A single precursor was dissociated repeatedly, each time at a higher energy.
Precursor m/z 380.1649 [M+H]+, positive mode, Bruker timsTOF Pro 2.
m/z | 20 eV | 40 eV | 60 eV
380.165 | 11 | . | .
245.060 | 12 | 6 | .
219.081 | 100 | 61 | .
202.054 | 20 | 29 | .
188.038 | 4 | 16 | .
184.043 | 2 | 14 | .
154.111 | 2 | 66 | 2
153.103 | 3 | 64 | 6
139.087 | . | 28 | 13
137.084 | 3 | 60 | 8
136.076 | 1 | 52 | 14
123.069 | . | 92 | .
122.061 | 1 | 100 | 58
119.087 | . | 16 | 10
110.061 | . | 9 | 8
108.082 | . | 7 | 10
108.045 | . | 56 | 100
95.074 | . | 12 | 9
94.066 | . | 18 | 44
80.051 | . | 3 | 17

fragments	202.054 C8H12NO3S+; 188.038 C7H10NO3S+; 184.043 C8H10NO2S+; 154.111 C8H14N2O+; 153.103 C8H13N2O+; 139.087 C7H11N2O+; 137.084 C8H11NO+; 136.076 C8H10NO+
formula	C18H25N3O4S
smiles	CNC(=O)C1CCS(=O)(=O)C12CN(C(=O)NCCc1cccc(C)c1)C2
